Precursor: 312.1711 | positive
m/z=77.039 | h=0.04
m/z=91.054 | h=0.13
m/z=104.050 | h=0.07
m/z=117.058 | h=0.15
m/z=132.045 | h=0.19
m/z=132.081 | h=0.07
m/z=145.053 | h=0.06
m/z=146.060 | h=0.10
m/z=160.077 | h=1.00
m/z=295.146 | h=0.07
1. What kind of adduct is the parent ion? [M+H]+
2. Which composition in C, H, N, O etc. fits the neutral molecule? C18H21N3O2
3. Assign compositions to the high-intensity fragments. 160.077 C10H10NO+; 146.060 C9H8NO+; 132.045 C8H6NO+; 117.058 C8H7N+; 91.054 C7H7+
4. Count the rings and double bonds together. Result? 10
5. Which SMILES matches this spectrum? CCN(C(=O)CNc1cccc(C)c1C(N)=O)c1ccccc1
6. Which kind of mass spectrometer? Bruker timsTOF Pro 2
7. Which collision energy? 20/40/60 eV combined
8. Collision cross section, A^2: 174.5
